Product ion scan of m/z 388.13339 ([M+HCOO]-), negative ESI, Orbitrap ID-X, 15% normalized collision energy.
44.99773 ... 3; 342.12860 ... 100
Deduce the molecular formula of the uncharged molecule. C18H21N3O2S
Parent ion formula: C19H22N3O4S-
Compound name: N-(1-cyclohexyl-5-oxopyrrolidin-3-yl)thieno[3,2-b]pyridine-6-carboxamide
Deduced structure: c1c(C(=O)NC2CC(=O)N(C3CCCCC3)C2)cnc2ccsc12
